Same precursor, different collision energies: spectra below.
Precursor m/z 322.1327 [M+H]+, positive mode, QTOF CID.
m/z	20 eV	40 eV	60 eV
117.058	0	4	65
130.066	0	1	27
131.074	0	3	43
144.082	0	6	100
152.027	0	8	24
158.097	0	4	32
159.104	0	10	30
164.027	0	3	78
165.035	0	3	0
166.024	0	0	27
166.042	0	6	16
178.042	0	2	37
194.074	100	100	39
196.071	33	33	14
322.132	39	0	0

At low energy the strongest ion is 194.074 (C11H13ClN+), but at high energy 144.082 (C10H10N+) outgrows it.
{"formula": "C16H20ClN3O2", "smiles": "CC1(C)CN(CC(=O)N2CCNC(=O)C2)c2cccc(Cl)c21"}
